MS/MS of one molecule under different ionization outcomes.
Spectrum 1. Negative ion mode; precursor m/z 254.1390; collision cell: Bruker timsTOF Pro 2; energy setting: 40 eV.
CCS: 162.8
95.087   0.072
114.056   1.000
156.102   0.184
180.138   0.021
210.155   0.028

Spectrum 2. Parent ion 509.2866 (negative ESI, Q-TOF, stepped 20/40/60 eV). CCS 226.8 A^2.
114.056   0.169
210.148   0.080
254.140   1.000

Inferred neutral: 255.1463 from 254.1390 as [M-H]-, 255.1469 from 509.2866 as [2M-H]-
Q: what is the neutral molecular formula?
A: C13H21NO4
Q: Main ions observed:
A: from the [2M-H]- precursor, 254.140 C13H20NO4-, 114.056 C5H8NO2-
Q: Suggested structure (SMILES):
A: O=C(O)C1CCN(C(=O)CCC2CCOCC2)C1
